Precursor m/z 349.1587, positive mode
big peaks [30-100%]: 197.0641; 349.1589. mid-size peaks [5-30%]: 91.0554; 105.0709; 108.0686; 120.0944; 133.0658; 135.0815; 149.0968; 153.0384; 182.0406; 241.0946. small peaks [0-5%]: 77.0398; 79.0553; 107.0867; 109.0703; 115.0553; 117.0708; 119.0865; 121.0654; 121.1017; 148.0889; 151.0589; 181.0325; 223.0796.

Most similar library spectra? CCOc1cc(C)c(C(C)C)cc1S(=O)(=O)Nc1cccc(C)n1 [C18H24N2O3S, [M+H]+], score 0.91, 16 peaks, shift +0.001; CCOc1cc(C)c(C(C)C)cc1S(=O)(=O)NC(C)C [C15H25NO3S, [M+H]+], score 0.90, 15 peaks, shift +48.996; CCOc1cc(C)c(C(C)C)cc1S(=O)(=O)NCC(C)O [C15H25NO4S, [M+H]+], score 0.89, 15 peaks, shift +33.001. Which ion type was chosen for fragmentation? [M+H]+. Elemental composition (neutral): C18H24N2O3S. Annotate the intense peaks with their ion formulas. 197.0641 C10H13O2S+; 182.0406 C9H10O2S+; 149.0968 C10H13O+; 135.0815 C9H11O+; 133.0658 C9H9O+; 120.0944 C9H12+; 105.0709 C8H9+; 91.0554 C7H7+. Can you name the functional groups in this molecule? sulfonamide; benzene ring; pyridine. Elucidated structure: CCOc1cc(C)c(C(C)C)cc1S(=O)(=O)Nc1ncccc1C. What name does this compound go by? 2-ethoxy-4-methyl-N-(3-methylpyridin-2-yl)-5-(propan-2-yl)benzene-1-sulfonamide. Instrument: Bruker timsTOF Pro 2. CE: stepped 20/40/60 eV. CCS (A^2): 184.0.
